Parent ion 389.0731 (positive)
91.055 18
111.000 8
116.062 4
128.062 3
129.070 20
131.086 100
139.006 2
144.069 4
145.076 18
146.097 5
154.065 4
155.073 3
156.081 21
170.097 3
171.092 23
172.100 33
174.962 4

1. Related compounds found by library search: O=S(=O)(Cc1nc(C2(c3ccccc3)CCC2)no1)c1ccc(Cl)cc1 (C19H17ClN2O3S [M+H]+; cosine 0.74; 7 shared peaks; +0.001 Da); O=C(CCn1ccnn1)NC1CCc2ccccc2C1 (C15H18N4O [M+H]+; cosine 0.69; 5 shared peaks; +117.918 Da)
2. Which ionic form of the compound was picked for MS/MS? [M+H]+
3. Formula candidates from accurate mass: C19H17ClN2O3S (+2.5 ppm), C16H15ClF2N2O5 (+5.3 ppm), C17H16F3O5P (-7.5 ppm), C13H13F5N2O6 (-9.2 ppm); 211 CHNOPSFCl formulas within 10 ppm
4. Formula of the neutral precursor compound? C19H17ClN2O3S
5. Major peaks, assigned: 172.100 C11H12N2+; 171.092 C11H11N2+; 145.076 C9H9N2+; 131.086 C10H11+; 129.070 C10H9+
6. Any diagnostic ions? 91.055 = benzyl/tropylium
7. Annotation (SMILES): S(=O)(=O)(Cc1nc(C2CCCc3ccccc32)no1)c1ccc(Cl)cc1
8. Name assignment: 5-[(4-chlorobenzenesulfonyl)methyl]-3-(1,2,3,4-tetrahydronaphthalen-1-yl)-1,2,4-oxadiazole
9. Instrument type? Bruker timsTOF Pro 2
10. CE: 40 eV
11. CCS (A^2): 191.2
